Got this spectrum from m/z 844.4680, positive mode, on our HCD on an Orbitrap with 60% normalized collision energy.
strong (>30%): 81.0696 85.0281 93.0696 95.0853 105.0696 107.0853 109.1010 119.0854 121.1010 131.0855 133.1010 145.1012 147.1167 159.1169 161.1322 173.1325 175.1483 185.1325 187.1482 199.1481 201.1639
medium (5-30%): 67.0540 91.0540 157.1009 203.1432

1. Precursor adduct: [M+NH4]+
2. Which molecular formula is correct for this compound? C42H66O16
3. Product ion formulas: 201.1639 C15H21+, 187.1482 C14H19+, 185.1325 C14H17+, 145.1012 C11H13+, 119.0854 C9H11+, 107.0853 C8H11+, 105.0696 C8H9+, 95.0853 C7H11+
4. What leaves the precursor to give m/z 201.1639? C27H49NO16
5. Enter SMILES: C1(O)C(OCC2OC(OC(=O)C34CCC(C)(C)C(O)C3C3=CCC5C6(C)CCC(O)C(C)(C(=O)O)C6CCC5(C)C3(C)CC4)C(O)C(O)C2O)OC(CO)C(O)C1O
